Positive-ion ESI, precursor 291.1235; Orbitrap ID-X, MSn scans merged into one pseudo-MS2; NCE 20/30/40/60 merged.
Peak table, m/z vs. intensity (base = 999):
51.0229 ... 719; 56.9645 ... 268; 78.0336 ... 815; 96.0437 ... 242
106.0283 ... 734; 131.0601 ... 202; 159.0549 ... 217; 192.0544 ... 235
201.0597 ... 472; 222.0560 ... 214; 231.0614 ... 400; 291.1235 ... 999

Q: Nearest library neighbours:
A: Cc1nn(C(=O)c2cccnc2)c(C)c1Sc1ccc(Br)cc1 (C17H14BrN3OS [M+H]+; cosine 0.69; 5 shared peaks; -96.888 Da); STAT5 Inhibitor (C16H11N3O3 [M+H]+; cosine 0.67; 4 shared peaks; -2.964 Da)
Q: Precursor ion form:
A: [M+H-H2O]+
Q: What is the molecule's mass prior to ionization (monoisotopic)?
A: 308.1273
Q: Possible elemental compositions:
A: C17H16N4O2 (-1.7 ppm), C12H16F4N4O (+2.5 ppm), C10H21F4N2O2P (-2.9 ppm), C10H21FN6S2 (+4.8 ppm); 20 CHNOPSFCl formulas within 5 ppm
Q: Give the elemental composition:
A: C17H16N4O2
Q: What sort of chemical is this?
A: Pyrazoles
Q: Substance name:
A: nifenazone
Q: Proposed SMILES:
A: n1(C)c(C)c(NC(=O)c2cccnc2)c(=O)n1-c1ccccc1
